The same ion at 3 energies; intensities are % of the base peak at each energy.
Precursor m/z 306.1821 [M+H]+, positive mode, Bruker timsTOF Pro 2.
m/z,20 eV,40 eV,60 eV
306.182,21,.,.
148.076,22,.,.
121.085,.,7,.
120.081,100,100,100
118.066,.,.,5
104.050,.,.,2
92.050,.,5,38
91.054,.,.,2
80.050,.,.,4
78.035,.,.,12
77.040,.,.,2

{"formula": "C16H23N3O3", "smiles": "COCC(=O)N1CCN(C(=O)C(C)(C)c2ccccn2)CC1"}
